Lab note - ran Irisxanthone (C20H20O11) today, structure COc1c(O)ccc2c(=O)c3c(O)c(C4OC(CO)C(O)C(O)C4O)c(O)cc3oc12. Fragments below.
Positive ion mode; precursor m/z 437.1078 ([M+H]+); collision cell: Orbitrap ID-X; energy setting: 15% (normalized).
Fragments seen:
Big peaks (>30%):
287.055 [C15H11O6+]	317.066 [C16H13O7+]	341.066 [C18H13O7+]	371.076 [C19H15O8+]	383.077 [C20H15O8+]	401.087 [C20H17O9+]	419.098 [C20H19O10+]	437.108 [C20H21O11+]
Mid-size peaks (5-30%):
353.066 [C19H13O7+]
Small peaks (<5%):
365.066 [C20H13O7+]
